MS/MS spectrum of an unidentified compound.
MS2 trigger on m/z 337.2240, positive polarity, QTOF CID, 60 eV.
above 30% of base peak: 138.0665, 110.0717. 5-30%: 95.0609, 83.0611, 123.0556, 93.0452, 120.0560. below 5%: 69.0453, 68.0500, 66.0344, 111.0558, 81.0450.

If [M+H]+ is correct, the neutral compound is 337.2240 - 1.0073 = 336.2167 Da.
There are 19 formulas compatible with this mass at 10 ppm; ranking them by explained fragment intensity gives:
C17H28N4O3 +1.7 ppm, 100%
C15H25FN8 -5.6 ppm, 100%
C13H24N10O +9.7 ppm, 100%
Spectrum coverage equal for C17H28N4O3 and C15H25FN8. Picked C17H28N4O3, +1.7 ppm, RDBE 6.
Top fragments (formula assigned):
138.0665 C6H8N3O+, loss of C11H21NO2
123.0556 C6H7N2O+, loss of C11H22N2O2
120.0560 C6H6N3+, loss of C11H23NO3
110.0717 C5H8N3+, loss of C12H21NO3
95.0609 C5H7N2+, loss of C12H22N2O3
93.0452 C5H5N2+, loss of C12H24N2O3
83.0611 C4H7N2+, loss of C13H22N2O3
Which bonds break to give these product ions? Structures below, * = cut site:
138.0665 *Cc1cn(C)nc1C(=O)N*
123.0556 *Cc1cn(C)nc1C(*)=O
95.0609 *Cc1cn(C)nc1*
93.0452 *Cc1cn(C)nc1*
All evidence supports C17H28N4O3 with the connectivity COC1CCN(Cc2cn(C)nc2C(=O)NC2(C)CCOCC2)C1.
